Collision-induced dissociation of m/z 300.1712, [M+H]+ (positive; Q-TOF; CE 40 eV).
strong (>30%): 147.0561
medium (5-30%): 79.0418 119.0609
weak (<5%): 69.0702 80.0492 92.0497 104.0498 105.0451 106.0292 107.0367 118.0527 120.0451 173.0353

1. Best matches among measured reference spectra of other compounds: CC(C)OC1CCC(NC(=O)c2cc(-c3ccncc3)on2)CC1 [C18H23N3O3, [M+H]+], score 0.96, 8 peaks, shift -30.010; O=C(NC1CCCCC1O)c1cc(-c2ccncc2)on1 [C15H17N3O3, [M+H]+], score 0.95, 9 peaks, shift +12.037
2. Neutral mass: 299.1634
3. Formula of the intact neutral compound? C17H21N3O2
4. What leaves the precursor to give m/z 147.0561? C9H15NO
5. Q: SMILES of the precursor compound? CC1(C)CCC(NC(=O)c2cc(-c3ccncc3)on2)CC1
6. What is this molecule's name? N-(4,4-dimethylcyclohexyl)-5-(pyridin-4-yl)-1,2-oxazole-3-carboxamide
